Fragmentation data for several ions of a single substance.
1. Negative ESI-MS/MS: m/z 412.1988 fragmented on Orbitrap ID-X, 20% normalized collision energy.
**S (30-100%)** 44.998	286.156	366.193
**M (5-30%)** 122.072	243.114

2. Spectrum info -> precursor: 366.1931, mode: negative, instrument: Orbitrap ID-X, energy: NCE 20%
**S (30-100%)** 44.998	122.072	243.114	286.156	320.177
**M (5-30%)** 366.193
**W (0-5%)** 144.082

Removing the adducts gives 367.2006 from 412.1988 as [M+HCOO]-; 367.2004 from 366.1931 as [M-H]-.
formula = C20H25N5O2
fragments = from the [M-H]- precursor, 286.156 C16H20N3O2-, 243.114 C14H15N2O2-, 144.082 C10H10N-, 122.072 C6H8N3-
smiles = c1cc(C(=O)N2CCCCC2)ccc1CNC(=O)N1CCn2cncc2C1
